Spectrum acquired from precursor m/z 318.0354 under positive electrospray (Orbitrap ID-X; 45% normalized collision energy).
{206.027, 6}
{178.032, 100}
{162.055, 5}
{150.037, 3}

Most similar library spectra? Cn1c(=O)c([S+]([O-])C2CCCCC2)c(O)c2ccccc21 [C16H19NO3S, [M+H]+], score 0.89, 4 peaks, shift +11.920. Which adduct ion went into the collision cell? [M+H]+. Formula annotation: C16H12ClNO2S. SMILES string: Cn1c(=O)c(Sc2ccc(Cl)cc2)c(O)c2ccccc21.
